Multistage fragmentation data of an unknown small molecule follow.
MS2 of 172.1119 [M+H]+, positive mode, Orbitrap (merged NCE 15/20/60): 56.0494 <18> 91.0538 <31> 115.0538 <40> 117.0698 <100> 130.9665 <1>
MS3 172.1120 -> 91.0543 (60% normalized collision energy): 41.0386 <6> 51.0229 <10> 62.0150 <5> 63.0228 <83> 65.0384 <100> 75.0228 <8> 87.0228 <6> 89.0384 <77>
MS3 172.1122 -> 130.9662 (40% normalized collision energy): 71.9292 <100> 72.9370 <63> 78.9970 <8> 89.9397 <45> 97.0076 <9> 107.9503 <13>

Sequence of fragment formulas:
C12H14N+ -(C5H7N)-> C7H7+
Composition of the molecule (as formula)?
C12H13N
Putative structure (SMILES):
C#CCNC1CCc2ccccc21
What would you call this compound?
rasagiline
